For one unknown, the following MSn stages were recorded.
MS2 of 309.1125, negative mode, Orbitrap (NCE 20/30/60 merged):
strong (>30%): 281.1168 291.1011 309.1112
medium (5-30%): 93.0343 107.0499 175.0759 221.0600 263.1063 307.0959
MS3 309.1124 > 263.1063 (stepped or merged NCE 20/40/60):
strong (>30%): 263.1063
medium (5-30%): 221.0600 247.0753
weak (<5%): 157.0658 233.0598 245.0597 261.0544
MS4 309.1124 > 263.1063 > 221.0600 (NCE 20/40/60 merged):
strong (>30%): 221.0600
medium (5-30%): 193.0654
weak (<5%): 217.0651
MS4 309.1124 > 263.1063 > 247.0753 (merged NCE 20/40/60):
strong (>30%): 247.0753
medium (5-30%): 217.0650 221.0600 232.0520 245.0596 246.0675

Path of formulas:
C19H17O4- -(CH2O2)-> C18H15O2- -(C3H6)-> C15H9O2-
C19H17O4- -(CH2O2)-> C18H15O2- -(CH4)-> C17H11O2-
Adduct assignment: [M-H]-
Elemental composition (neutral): C19H18O4
Identify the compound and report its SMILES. CC1Cc2ccc3c(c2C(O)C1)C(=O)c1cccc(O)c1C3O
